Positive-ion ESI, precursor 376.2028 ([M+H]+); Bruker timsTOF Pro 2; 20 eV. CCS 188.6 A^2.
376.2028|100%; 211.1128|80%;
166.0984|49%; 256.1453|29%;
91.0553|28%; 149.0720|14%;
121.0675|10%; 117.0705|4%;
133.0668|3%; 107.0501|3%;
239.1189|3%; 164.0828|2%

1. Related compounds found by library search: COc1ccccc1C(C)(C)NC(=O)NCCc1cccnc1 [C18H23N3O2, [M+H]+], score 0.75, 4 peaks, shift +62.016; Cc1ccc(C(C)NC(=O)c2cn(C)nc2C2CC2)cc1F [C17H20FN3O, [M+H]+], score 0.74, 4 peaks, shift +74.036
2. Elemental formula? C23H25N3O2
3. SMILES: CC(NC(=O)C1CC1c1cnn(C)c1)c1cccc(OCc2ccccc2)c1
